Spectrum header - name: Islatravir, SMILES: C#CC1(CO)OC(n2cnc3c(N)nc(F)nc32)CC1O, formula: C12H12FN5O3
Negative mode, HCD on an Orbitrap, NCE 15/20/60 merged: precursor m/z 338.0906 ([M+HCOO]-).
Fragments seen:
[{44.998, 489},{66.010, 22},{132.032, 88},{152.038, 246},{158.047, 24},{178.053, 89},{206.048, 38},{292.084, 999}]
